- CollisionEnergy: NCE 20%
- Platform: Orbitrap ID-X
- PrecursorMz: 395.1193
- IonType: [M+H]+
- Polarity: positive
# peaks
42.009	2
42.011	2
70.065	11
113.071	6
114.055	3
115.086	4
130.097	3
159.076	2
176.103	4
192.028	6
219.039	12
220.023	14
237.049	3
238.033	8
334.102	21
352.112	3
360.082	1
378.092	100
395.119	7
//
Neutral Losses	H3N (ammonia) to 378.092
Formula	C17H19FN4O4S
Groups	carboxylic acid, amide, urea, benzene ring, thiazole, aryl fluoride
Smiles	NC(=O)NCCCC(NC(=O)Cc1csc(-c2ccccc2F)n1)C(=O)O
